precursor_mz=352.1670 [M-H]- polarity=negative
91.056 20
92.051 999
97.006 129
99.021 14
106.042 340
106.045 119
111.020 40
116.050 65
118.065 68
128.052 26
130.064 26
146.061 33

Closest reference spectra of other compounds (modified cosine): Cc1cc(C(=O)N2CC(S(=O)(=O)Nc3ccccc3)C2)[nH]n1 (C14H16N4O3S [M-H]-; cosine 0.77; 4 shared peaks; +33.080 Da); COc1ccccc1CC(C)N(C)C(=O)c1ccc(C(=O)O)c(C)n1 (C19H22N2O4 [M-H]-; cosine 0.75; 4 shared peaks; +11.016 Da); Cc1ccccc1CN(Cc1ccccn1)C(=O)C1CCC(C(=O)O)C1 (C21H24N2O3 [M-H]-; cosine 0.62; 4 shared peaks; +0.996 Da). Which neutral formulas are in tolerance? C20H23N3O3 (+0.9 ppm), C15H24ClN7O (+3.4 ppm), C15H29F2N3S2 (-8.0 ppm), C16H19N9O (+8.6 ppm); 47 CHNOPSFCl formulas within 10 ppm. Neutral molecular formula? C20H23N3O3. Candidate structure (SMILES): COc1ccc(CCNC(=O)NC2CCN(c3ccccc3)C2=O)cc1. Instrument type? Bruker timsTOF Pro 2. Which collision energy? 60 eV. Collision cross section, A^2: 189.9.
